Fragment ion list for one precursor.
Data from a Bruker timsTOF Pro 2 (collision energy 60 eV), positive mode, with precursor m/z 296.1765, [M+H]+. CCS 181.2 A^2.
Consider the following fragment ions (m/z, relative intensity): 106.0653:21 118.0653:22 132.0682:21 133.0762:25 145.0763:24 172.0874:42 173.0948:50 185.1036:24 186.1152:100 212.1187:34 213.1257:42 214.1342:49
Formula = C18H21N3O
Smiles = CC1CC1C(=O)Nc1cccc(-c2cn3c(n2)CCCC3)c1
